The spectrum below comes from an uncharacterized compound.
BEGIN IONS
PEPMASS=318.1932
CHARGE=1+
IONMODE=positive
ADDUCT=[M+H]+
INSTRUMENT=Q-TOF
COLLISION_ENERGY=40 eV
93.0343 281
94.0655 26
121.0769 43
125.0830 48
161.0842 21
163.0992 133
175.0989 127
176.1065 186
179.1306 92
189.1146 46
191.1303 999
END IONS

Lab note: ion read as [M+H]+, so M = 318.1932 - 1.0073 = 317.1859 Da.
Against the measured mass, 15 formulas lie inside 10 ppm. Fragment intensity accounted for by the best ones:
C13H24FN5O3 -1.2 ppm, 91%
C16H23N5O2 +2.4 ppm, 100%
C14H28N3O3P -2.9 ppm, 91%
C11H24ClN9 +5.1 ppm, 91%
Selected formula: C16H23N5O2 (error +2.4 ppm, RDBE 8).
Fragment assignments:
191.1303 C10H15N4+, loss of C6H9NO2
189.1146 C10H13N4+, loss of C6H11NO2
179.1306 C9H15N4+, loss of C7H9NO2
176.1065 C11H14NO+, loss of C5H10N4O
175.0989 C9H11N4+, loss of C7H13NO2
163.0992 C8H11N4+, loss of C8H13NO2
125.0830 C5H9N4+, loss of C11H15NO2
93.0343 C6H5O+, loss of C10H19N5O
Structural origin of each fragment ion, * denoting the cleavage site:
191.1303 *CC1CC(c2nnc(N(C)C)[nH]2)CC1*
189.1146 *CC1CC(c2nnc(N(C)C)[nH]2)CC1*
179.1306 *C1CC(c2nnc(N(C)C)[nH]2)CC1*
175.0989 *C1CC(c2nnc(N(C)C)[nH]2)CC1*
Conclusion: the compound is CN(C)c1nnc(C2CC(O)C(CNC(=O)C#CC3CC3)C2)[nH]1, formula C16H23N5O2.
